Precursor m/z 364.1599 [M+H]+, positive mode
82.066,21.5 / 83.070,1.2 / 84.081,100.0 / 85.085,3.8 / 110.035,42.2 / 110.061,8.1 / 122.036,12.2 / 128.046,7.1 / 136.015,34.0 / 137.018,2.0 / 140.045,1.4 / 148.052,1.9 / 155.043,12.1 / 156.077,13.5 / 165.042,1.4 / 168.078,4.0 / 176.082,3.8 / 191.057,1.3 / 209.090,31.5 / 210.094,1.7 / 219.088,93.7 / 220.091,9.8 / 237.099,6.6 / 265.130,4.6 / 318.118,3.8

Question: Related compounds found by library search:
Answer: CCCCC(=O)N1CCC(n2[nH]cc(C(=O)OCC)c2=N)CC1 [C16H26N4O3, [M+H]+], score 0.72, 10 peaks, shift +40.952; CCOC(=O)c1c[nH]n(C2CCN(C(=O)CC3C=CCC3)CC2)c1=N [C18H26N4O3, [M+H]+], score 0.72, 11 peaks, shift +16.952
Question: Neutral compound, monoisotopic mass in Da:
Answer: 363.1518
Question: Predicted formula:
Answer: C14H20F3N5O3
Question: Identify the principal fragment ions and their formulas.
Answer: 237.099 C10H13N4O3+, 209.090 C8H12F3N2O+, 155.043 C4H6F3N2O+, 136.015 C5H2N3O2+, 128.046 C4H6N3O2+, 110.035 C4H4N3O+, 84.081 C5H10N+, 82.066 C5H8N+
Question: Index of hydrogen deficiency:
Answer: 6
Question: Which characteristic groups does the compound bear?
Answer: ester, urea, piperidine, pyrazole, trifluoromethyl
Question: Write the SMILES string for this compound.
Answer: N(CC(F)(F)F)C(=O)N1CCC(n2[nH]cc(C(=O)OCC)c2=N)CC1
Question: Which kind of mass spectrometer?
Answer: Bruker timsTOF Pro 2
Question: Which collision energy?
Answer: 40 eV
Question: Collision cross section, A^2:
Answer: 176.5
